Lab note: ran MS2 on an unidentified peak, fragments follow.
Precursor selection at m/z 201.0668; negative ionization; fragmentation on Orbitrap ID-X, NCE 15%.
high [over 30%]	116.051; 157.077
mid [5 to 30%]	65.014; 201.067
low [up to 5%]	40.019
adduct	[M-H]-
formula	C11H10N2O2
groups	carboxylic acid, benzene ring, pyrazole
smiles	O=C(O)c1cc(Cc2ccccc2)[nH]n1
